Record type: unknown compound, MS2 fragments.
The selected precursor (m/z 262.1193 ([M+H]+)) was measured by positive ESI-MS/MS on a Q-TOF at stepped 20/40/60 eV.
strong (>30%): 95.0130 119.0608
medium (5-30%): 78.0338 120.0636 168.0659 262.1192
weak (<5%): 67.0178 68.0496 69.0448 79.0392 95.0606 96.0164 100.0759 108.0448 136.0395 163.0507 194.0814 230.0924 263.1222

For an [M+H]+ ion, the uncharged species has mass 262.1193 - 1.0073 = 261.1120 Da.
Exam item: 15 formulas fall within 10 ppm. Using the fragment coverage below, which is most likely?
C13H15N3O3 +2.6 ppm, 92%
C11H17F2N3S +3.4 ppm, 53%
C7H16N7O2P +6.6 ppm, 88%
Fragment-based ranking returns C13H15N3O3; error = +2.6 ppm, RDBE = 8.
Interpreting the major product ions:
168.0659 C8H10NO3+, loss of C5H6N2
163.0507 C8H7N2O2+, loss of C5H9NO
119.0608 C7H7N2+, loss of C6H9NO3
95.0606 C5H7N2+, loss of C8H9NO3
95.0130 C5H3O2+, loss of C8H13N3O
78.0338 C5H4N+, loss of C8H12N2O3
Interpreted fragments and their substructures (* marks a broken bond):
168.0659 *C(CN(*)C(=O)c1ccoc1)OC
95.0606 *CC(*)c1ncc[nH]1
95.0130 *C(=O)c1ccoc1
The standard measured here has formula C13H15N3O3 and structure COC1CC(c2ncc[nH]2)N(C(=O)c2ccoc2)C1.
